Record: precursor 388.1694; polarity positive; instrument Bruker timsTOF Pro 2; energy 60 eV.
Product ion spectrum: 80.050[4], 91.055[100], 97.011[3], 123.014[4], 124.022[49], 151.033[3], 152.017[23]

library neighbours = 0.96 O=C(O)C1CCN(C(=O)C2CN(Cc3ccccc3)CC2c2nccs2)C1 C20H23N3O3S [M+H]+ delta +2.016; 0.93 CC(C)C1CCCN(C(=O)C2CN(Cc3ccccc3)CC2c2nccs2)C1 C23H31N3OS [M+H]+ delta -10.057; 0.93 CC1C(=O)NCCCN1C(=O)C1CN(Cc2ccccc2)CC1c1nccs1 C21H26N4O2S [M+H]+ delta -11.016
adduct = [M+H]+
neutral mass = 387.1617
candidate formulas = C20H22F5NO (-0.1 ppm), C20H25N3O3S (+1.2 ppm), C19H30ClNO3S (-3.5 ppm), C16H31ClFNO4S (-6.5 ppm); 95 CHNOPSFCl formulas within 10 ppm
formula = C20H25N3O3S
precursor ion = C20H26N3O3S+
fragments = 152.017 C7H6NOS+, 124.022 C6H6NS+, 123.014 C6H5NS+, 91.055 C7H7+, 80.050 C5H6N+
groups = amide, alcohol, methoxy, tertiary amine, benzene ring, pyrrolidine, thiazole
smiles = COCC1(O)CN(C(=O)C2CN(Cc3ccccc3)CC2c2nccs2)C1
